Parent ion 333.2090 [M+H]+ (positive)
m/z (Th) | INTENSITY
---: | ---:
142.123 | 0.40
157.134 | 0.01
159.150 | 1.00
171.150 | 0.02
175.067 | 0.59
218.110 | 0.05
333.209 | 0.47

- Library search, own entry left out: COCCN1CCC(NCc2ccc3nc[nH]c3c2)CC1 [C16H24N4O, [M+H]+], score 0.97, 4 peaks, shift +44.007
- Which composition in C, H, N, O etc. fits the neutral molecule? C18H25FN4O
- Annotated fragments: 218.110 C12H13FN3+; 175.067 C10H8FN2+; 159.150 C8H19N2O+; 142.123 C8H16NO+
- Structure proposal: CC1CN(CCNCc2c[nH]nc2-c2ccc(F)cc2)CC(C)O1
- Instrument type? Bruker timsTOF Pro 2
- Collision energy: 20 eV
- Collision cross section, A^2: 170.9
